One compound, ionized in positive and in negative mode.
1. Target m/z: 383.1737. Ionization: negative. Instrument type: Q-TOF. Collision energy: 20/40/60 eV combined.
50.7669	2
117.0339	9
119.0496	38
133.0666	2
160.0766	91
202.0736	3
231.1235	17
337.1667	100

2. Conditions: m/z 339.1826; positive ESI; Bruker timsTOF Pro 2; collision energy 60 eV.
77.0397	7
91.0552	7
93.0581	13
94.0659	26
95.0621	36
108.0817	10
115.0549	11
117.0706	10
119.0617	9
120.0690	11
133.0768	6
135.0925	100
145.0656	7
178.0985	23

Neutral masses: 338.1755 from 383.1737 as [M+HCOO]-, 338.1753 from 339.1826 as [M+H]+.
Question: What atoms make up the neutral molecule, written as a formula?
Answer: C19H22N4O2
Question: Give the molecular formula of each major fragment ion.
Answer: from the [M+HCOO]- precursor, 337.1667 C19H21N4O2-, 202.0736 C11H10N2O2-, 160.0766 C10H10NO-, 119.0496 C8H7O-, 117.0339 C8H5O-
Question: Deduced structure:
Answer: CC(NC(=O)NC1CCCc2c1cnn2C)c1cc2ccccc2o1
